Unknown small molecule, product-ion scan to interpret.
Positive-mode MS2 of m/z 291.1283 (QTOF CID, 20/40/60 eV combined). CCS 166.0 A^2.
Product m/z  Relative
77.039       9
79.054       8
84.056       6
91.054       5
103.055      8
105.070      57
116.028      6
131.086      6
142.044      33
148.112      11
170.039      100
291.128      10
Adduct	[M+H]+
Formula	C14H18N4OS
Smiles	n1ncn(C)c1SC(C)C(=O)NCCc1ccccc1
